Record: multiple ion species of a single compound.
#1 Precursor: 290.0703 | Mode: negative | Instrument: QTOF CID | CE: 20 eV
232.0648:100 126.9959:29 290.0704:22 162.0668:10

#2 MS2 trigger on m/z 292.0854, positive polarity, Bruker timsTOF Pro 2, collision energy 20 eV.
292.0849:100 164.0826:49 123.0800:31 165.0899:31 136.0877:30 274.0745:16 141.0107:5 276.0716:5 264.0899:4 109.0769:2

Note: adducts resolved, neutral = 291.0776 from 290.0703 as [M-H]-; 291.0781 from 292.0854 as [M+H]+.
- Empirical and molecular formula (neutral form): C14H14ClN3O2
- Annotate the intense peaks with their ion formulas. from the [M+H]+ precursor, 274.0745 C14H13ClN3O+, 264.0899 C13H15ClN3O+, 164.0826 C8H10N3O+, 141.0107 C7H6ClO+, 136.0877 C7H10N3+
- Predicted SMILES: O=C(COc1ccc(Cl)cc1)Nc1cc(C2CC2)n[nH]1
